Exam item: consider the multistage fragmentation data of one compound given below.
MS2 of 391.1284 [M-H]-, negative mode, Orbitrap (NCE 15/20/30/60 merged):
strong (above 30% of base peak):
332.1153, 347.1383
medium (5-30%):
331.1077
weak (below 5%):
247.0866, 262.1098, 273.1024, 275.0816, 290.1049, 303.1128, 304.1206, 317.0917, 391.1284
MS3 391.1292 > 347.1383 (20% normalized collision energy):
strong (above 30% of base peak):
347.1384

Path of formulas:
C22H19N2O5- -(CO2)-> C21H19N2O3-
{"formula": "C22H20N2O5", "class": "Camptothecins", "smiles": "CCc1c2c(nc3ccc(O)cc13)-c1cc3c(c(=O)n1C2)COC(=O)C3(O)CC", "name": "7-Ethyl-10-hydroxycamptothecin"}
